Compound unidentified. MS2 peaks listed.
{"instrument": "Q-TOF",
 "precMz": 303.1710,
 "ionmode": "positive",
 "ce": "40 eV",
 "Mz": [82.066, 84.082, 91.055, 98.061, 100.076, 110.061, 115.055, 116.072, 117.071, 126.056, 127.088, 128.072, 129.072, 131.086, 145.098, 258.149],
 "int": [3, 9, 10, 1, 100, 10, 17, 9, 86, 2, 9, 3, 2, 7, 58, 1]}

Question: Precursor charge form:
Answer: [M+H]+
Question: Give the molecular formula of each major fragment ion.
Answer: 145.098 C6H13N2O2+, 117.071 C9H9+, 100.076 C5H10NO+
Question: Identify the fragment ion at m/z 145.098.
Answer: C6H13N2O2+
Question: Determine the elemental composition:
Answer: C17H22N2O3
Question: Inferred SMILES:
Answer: NC(=O)C1(O)CCCN(C(=O)CCC=Cc2ccccc2)C1
